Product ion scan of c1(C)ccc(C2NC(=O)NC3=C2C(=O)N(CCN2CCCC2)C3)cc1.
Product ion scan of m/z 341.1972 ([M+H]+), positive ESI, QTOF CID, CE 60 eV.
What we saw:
227.1191 100 C14H15N2O+
157.0901 34 C11H11N+
156.0821 47 C11H10N+
145.0661 75
129.0708 57 C10H9+
117.0710 34
115.0551 31
